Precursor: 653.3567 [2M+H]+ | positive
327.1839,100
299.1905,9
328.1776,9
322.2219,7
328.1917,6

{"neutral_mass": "326.1743", "formula": "C18H22N4O2", "instrument": "Bruker timsTOF Pro 2", "collision_energy": "40 eV", "ccs": "240.5"}
